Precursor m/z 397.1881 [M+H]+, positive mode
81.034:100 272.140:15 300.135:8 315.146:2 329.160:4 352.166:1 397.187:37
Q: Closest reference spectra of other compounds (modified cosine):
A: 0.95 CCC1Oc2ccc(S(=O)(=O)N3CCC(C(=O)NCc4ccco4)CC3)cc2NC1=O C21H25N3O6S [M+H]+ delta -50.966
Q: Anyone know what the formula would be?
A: C21H24N4O4
Q: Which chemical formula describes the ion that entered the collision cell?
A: C21H25N4O4+
Q: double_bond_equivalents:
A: 12
Q: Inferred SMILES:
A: CCn1c(C2OCCC2c2ccccc2)nn(CC(=O)NCc2ccco2)c1=O
Q: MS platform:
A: Bruker timsTOF Pro 2
Q: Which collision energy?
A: 20 eV
Q: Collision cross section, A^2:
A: 194.2
